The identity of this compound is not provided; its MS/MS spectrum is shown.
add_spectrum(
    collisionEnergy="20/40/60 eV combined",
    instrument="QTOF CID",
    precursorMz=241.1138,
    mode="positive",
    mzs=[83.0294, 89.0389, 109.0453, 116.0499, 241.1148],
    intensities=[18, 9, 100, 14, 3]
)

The [M+H]+ assignment implies a neutral mass of 241.1138 - 1.0073 = 240.1065 Da.
Mass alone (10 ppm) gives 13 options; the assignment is C15H13FN2, error +1.0 ppm, RDBE 10.
Working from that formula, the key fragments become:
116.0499 C8H6N+, loss of C7H8FN
109.0453 C7H6F+, loss of C8H8N2; fluorobenzyl
89.0389 C7H5+, loss of C8H9FN2
Our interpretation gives 4-({[(3-fluorophenyl)methyl]amino}methyl)benzonitrile (C15H13FN2): N#Cc1ccc(CNCc2cccc(F)c2)cc1
